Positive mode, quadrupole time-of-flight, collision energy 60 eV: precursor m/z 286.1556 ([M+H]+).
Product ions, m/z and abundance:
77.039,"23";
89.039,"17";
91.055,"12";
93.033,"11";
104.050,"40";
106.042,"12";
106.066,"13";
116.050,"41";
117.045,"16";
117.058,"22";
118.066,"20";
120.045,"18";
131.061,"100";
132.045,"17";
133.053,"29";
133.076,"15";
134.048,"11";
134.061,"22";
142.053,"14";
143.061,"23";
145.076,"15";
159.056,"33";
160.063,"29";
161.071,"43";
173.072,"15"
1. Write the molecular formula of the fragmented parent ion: C16H20N3O2+
2. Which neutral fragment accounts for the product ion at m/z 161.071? C7H11NO
3. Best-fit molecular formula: C16H19N3O2
4. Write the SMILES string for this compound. O=C(COc1ccc(-n2cccn2)cc1)NCC1CCC1
